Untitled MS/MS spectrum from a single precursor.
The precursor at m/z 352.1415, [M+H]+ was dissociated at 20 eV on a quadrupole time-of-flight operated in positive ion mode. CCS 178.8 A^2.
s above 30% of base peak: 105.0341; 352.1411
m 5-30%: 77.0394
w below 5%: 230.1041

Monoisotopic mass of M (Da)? 351.1331. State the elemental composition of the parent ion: C18H18N5O3+. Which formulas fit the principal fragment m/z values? 230.1041 C11H12N5O+, 105.0341 C7H5O+, 77.0394 C6H5+. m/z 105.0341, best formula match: C7H5O+. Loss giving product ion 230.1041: C7H6O2. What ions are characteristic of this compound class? 105.0341 = benzoyl, 77.0394 = phenyl. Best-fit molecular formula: C18H17N5O3. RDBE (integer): 13. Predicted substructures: amide; benzene ring; pyrrolidine. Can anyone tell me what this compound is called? 4-[(1-benzoylpyrrolidin-3-yl)methyl]-3-(pyrazin-2-yl)-4,5-dihydro-1,2,4-oxadiazol-5-one. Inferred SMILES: O=C(c1ccccc1)N1CCC(Cn2c(-c3cnccn3)noc2=O)C1.
